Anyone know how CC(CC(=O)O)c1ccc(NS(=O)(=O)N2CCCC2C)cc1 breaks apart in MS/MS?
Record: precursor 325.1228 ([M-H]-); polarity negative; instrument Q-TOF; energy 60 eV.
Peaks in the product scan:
- [91.0430,0.08] <C6H5N->
- [92.0509,0.07] <C6H6N->
- [116.0501,0.06] <C8H6N->
- [117.0578,0.13]
- [132.0819,1.00] <C9H10N->
Collision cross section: 179.5
